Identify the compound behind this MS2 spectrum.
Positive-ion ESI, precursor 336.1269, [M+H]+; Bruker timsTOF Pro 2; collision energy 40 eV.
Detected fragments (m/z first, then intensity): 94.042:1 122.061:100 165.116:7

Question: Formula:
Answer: C17H21NO4S
Question: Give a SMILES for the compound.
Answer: COc1ccccc1S(=O)(=O)N(CC(C)C)c1cccc(O)c1
